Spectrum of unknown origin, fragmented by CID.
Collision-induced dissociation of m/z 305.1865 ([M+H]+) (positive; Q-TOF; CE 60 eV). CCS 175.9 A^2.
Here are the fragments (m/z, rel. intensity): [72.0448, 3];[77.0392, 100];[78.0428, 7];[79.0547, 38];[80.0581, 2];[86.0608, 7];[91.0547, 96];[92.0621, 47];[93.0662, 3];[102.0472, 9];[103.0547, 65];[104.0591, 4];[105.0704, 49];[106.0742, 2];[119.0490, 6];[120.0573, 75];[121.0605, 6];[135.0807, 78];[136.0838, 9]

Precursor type [M+H]+; M(neutral) = 305.1865 - 1.0073 = 304.1792 Da.
Candidates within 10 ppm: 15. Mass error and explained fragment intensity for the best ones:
C10H24N8OS -0.5 ppm, 82%
C17H24N2O3 +1.7 ppm, 100%
C11H25N6O2P +5.1 ppm, 89%
C15H21FN6 -6.4 ppm, 93%
C10H21FN8O2 +6.8 ppm, 88%
Discriminating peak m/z 86.0608: C17H24N2O3 explains as C4H8NO+; C15H21FN6 has no candidate.
With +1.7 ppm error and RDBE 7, C17H24N2O3 fits the fragments better than the alternatives.
Proposed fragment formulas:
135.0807 C9H11O+, loss of C8H14N2O2
120.0573 C8H8O+, loss of C9H17N2O2
105.0704 C8H9+, loss of C9H16N2O3
103.0547 C8H7+, loss of C9H18N2O3
102.0472 C8H6+, loss of C9H19N2O3
92.0621 C7H8+, loss of C10H17N2O3
91.0547 C7H7+, loss of C10H18N2O3; benzyl/tropylium
79.0547 C6H7+, loss of C11H18N2O3
77.0392 C6H5+, loss of C11H20N2O3; phenyl
Structural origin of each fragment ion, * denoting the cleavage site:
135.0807 *Cc1ccc(C)c(OC)c1
120.0573 *c1ccc(C)c(OC)c1
105.0704 *Cc1ccc(C)c(*)c1
103.0547 *Cc1ccc(C)c(*)c1
What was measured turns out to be COc1cc(CNC(=O)N2CCOCC2C2CC2)ccc1C, i.e. C17H24N2O3.
